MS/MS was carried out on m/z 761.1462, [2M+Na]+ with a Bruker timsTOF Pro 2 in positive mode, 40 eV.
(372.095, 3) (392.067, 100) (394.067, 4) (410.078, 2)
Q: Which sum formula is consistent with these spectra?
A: C18H15N3O4S
Q: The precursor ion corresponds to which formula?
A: C36H30N6NaO8S2+
